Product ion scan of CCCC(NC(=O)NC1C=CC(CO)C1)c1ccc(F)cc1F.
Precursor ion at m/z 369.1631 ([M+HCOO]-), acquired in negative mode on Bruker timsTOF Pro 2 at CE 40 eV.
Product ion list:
93.0131|29 107.0620|8 112.0780|25 113.0203|6 113.0237|19 137.0721|100 141.0164|32 165.0720|87 180.0825|20 182.0986|74 190.0582|12 190.0690|9 207.0947|20
CCS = 186.8
